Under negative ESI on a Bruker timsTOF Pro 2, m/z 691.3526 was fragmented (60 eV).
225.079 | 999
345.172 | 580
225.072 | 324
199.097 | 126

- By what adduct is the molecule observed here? [2M-H]-
- So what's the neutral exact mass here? 346.1794
- Molecular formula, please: C21H22N4O
- Determine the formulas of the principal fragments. 345.172 C21H21N4O-; 225.079 C12H9N4O-; 199.097 C11H11N4-
- What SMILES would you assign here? c1(C)ccc(C)cc1CC(=O)Nc1cccc(-c2nc(C3CC3)n[nH]2)c1
